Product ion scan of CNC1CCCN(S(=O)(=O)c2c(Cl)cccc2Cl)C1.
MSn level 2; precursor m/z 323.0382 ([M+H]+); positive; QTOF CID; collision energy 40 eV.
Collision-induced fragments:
82.0659, 56 / 83.0735, 45 / 108.9847, 55 / 132.9615, 99 / 144.9613, 711 / 160.9560, 762 / 172.9676, 314 / 192.9283, 39 / 208.9231, 999 / 237.9498, 95 / 291.9970, 108
CCS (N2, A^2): 164.6
